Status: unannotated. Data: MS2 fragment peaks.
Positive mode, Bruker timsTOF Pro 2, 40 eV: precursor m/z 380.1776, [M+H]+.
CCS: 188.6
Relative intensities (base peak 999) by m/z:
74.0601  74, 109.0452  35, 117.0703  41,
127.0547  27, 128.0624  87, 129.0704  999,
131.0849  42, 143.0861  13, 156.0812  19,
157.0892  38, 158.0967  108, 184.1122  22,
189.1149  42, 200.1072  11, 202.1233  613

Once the [M+H]+ adduct is accounted for, M = 380.1776 - 1.0073 = 379.1703 Da.
Mass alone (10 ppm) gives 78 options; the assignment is C22H22FN3O2, error +1.9 ppm, RDBE 13.
Proposed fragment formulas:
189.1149 C12H15NO+, loss of C10H8FN2O
158.0967 C11H12N+, loss of C11H11FN2O2
131.0849 C10H11+, loss of C12H12FN3O2
129.0704 C10H9+, loss of C12H14FN3O2
117.0703 C9H9+, loss of C13H14FN3O2
109.0452 C7H6F+, loss of C15H17N3O2; fluorobenzyl
74.0601 C3H8NO+, loss of C19H15FN2O
Assign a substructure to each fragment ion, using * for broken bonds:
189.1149 *N1CCOC2(CCc3ccccc32)C1
131.0849 *CC1(*)CCc2ccccc21
129.0704 *CC1(*)CCc2ccccc21
117.0703 *C1(*)CCc2ccccc21
Verdict: Fc1cccc(Cc2noc(CN3CCOC4(CCc5ccccc54)C3)n2)c1 (formula C22H22FN3O2).
